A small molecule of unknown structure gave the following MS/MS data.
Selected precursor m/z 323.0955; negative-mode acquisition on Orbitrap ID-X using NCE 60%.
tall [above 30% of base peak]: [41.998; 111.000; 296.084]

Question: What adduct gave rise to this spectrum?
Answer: [M-H]-
Question: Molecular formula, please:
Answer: C19H17ClN2O
Question: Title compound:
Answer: 4-chloro-N-[4-(1-cyanocyclopentyl)phenyl]benzamide
Question: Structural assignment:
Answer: C1CCC(C#N)(c2ccc(NC(=O)c3ccc(Cl)cc3)cc2)C1
